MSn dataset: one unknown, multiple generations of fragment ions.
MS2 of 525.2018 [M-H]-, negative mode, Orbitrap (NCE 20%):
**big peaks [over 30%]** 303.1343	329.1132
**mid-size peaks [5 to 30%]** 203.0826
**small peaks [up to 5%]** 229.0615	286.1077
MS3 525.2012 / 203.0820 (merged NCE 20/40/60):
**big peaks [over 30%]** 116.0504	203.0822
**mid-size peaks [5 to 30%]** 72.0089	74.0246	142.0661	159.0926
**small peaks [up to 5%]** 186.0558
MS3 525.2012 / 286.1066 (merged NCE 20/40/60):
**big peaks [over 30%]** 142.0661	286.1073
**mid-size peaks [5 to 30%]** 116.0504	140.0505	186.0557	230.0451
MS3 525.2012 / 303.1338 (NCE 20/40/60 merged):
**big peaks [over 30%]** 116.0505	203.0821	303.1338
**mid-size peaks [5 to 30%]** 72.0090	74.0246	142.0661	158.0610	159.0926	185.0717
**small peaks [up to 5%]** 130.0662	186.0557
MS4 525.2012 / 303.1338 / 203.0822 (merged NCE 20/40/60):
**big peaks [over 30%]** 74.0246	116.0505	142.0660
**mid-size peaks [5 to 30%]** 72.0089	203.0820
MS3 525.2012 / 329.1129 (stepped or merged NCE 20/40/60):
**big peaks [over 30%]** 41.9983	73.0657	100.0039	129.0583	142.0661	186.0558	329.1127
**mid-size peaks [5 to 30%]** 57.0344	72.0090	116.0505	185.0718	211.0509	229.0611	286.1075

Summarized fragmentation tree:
C31H29N2O6-, minus C20H18O4 gives C11H11N2O2-
C31H29N2O6-, minus C15H13NO2 gives C16H16NO4-
C31H29N2O6-, minus C15H10O2 gives C16H19N2O4-, minus C5H8O2 gives C11H11N2O2-
C31H29N2O6-, minus C14H12O gives C17H17N2O5-
What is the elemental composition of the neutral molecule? C31H30N2O6
Q: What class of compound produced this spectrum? Benzenoids / Fluorenes
Report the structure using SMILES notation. CC(C)(C)OC(=O)n1cc(CC(NC(=O)OCC2c3ccccc3-c3ccccc32)C(=O)O)c2ccccc21
Exam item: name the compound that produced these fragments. Fmoc-D-Trp(Boc)-OH
